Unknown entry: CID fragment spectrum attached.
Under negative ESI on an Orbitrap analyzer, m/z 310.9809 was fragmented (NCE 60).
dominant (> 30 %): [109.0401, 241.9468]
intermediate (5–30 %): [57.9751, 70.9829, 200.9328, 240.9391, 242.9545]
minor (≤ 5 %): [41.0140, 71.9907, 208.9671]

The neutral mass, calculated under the [M-H]- assumption, is 310.9809 + 1.0073 = 311.9882 Da.
formula_candidates=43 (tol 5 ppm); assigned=C13H10Cl2N2OS; error=-2.9 ppm; rdbe=9
The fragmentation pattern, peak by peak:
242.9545 C9H5Cl2N2S-, loss of C4H4O
241.9468 C9H4Cl2N2S-, loss of C4H5O
240.9391 C9H3Cl2N2S-, loss of C4H6O
Possible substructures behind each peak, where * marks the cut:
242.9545 *Nc1nc(-c2ccc(Cl)c(Cl)c2)cs1
241.9468 *Nc1nc(-c2ccc(Cl)c(Cl)c2)cs1
240.9391 *Nc1nc(-c2ccc(Cl)c(Cl)c2)cs1
The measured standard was N-[4-(3,4-dichlorophenyl)-1,3-thiazol-2-yl]cyclopropanecarboxamide (C13H10Cl2N2OS), SMILES O=C(Nc1nc(-c2ccc(Cl)c(Cl)c2)cs1)C1CC1.
